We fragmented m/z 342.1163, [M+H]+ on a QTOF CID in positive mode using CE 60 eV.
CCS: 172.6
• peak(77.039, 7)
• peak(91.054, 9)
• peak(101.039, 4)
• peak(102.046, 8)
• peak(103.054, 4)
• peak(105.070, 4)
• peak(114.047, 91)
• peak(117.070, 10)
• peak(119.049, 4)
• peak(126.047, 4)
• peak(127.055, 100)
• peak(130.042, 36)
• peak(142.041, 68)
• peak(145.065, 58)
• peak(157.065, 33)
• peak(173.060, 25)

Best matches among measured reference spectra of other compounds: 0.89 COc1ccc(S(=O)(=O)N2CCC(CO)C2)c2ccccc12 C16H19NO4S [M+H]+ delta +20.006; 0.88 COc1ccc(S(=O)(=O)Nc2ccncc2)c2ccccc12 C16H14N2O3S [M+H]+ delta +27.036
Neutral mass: 341.1086
State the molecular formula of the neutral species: C19H19NO3S
Key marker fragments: 91.054 = benzyl/tropylium, 77.039 = phenyl
Structure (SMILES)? COc1ccc(S(=O)(=O)NCCc2ccccc2)c2ccccc12
